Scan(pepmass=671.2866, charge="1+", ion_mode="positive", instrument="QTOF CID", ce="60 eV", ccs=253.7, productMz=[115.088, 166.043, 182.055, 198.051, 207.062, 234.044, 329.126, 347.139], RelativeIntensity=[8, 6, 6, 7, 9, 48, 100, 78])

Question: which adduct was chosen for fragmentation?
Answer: [2M+Na]+
Question: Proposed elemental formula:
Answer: C19H20N2O3
Question: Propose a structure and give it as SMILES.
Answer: C1Cc2cccc(O)c2N(C(=O)CNC(=O)c2ccccc2C)C1
Question: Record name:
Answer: N-[2-(8-hydroxy-1,2,3,4-tetrahydroquinolin-1-yl)-2-oxoethyl]-2-methylbenzamide
